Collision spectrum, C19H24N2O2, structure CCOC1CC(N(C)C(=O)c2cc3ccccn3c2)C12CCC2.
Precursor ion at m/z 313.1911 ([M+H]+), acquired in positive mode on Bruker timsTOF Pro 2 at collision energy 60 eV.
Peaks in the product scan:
77.039 7 C6H5+
89.039 29 C7H5+
91.055 5 C7H7+
116.050 100 C8H6N+
144.045 22 C9H6NO+
